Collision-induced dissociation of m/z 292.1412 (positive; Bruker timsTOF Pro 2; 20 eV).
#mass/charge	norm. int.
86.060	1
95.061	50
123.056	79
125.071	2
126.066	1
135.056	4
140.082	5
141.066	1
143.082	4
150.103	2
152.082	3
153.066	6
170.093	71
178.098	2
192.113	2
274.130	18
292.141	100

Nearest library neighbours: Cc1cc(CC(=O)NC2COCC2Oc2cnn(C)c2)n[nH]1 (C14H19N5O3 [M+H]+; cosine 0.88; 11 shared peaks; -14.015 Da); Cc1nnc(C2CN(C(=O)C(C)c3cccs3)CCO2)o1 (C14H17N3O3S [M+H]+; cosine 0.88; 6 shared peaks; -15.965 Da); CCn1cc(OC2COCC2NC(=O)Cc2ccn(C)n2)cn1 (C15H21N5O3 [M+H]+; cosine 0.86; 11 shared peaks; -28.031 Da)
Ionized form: [M+H]+
Formulas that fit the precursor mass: C13H17N5O3 (+2.7 ppm), C11H22N3O4P (-3.0 ppm), C11H19F2N5S (+3.4 ppm), C11H14FN9 (-5.8 ppm), C12H21NO7 (+7.3 ppm); 18 CHNOPSFCl formulas within 10 ppm
Elemental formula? C13H17N5O3
What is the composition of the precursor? C13H18N5O3+
Annotated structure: Cn1ccc(CC(=O)NC2COCC2Oc2cn[nH]c2)n1
